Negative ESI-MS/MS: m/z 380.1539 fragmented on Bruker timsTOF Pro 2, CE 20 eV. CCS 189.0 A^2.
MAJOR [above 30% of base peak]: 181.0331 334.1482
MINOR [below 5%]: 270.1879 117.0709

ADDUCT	[M+HCOO]-
FORMULA	C18H25NO3S
SMILES	N(C(=O)C1CCS(=O)(=O)c2ccccc21)C1C(C)CCCC1C
